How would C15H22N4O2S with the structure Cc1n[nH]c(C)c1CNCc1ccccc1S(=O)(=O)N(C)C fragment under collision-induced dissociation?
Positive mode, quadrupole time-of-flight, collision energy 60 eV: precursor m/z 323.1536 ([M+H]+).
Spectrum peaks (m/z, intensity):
68.051 3
90.035 4
91.055 3
97.012 4
106.066 4
106.996 3
109.012 12
109.077 100
125.006 9
134.007 54
152.017 6
170.028 3
CCS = 245.1
